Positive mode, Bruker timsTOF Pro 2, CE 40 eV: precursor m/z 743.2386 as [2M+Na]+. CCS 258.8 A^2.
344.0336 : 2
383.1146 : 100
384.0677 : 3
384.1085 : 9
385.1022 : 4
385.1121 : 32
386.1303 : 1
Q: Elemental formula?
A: C19H21ClN2O3
Q: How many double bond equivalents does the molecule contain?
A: 10
